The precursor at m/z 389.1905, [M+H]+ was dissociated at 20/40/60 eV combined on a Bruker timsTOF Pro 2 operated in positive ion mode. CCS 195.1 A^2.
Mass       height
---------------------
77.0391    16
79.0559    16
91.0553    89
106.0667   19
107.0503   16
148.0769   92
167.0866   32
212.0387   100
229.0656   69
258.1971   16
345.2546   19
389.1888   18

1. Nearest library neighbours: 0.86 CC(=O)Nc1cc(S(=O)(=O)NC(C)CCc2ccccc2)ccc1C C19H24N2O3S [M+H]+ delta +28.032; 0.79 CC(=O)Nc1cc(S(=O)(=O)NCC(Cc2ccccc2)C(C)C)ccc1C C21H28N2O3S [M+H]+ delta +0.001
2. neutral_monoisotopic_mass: 388.1821
3. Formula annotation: C21H28N2O3S
4. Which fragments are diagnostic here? 91.0553 = benzyl/tropylium, 77.0391 = phenyl
5. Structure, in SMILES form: CCCC(CCc1ccccc1)NS(=O)(=O)c1ccc(C)c(NC(C)=O)c1
